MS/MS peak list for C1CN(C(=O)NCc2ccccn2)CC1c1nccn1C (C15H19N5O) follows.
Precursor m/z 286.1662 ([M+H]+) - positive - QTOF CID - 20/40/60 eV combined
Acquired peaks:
strong (>30%): 152.119 135.056 92.050
medium (5-30%): 178.099 123.092 95.061
weak (<5%): 286.166 83.061
